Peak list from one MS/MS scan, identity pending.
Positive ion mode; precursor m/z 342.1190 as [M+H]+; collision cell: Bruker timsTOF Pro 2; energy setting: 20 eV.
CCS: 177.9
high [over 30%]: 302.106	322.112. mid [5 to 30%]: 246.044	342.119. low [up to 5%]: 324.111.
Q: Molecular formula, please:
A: C16H18ClF2N3O
Q: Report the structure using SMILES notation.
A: c1(C)cc(Cl)ccc1NC(=O)c1nn(CC(C)C)cc1C(F)F
